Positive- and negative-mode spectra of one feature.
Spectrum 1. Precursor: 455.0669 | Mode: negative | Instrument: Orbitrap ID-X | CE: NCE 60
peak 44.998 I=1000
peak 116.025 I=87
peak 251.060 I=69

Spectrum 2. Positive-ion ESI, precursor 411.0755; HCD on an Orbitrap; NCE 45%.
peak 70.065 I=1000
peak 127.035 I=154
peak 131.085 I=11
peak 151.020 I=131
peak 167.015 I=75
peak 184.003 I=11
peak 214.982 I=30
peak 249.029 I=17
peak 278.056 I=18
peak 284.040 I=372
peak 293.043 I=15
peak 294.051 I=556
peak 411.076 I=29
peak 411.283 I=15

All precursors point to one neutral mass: 410.0687 from 455.0669 as [M+HCOO]-, 410.0682 from 411.0755 as [M+H]+.
Q: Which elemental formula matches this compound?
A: C17H16F2N4O2S2
Q: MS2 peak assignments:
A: from the [M+H]+ precursor, 284.040 C10H12N4O2S2+, 127.035 C7H5F2+, 70.065 C4H8N+
Q: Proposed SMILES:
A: N1(S(=O)(=O)c2cccn3c(SCc4cc(F)cc(F)c4)nnc23)CCCC1
Q: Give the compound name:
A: 1-[(3-{[(3,5-DIFLUOROPHENYL)METHYL]SULFANYL}-[1,2,4]TRIAZOLO[4,3-A]PYRIDIN-8-YL)SULFONYL]PYRROLIDINE
